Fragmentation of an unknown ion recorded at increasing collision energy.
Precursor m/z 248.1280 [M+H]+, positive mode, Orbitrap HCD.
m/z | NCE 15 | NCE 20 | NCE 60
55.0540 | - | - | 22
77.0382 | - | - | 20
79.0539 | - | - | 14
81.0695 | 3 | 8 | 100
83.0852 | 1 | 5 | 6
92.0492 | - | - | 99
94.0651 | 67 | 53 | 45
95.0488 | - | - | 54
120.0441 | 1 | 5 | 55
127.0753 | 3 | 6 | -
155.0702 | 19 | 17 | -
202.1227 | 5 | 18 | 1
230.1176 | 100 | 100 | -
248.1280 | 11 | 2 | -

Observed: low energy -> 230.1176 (C14H16NO2+) base peak; high energy -> 81.0695 (C6H9+) base peak.
Elemental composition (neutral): C14H17NO3. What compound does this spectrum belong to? 2-(phenylcarbamoyl)cyclohexane-1-carboxylic Acid. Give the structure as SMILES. O=C(O)C1CCCCC1C(=O)Nc1ccccc1.
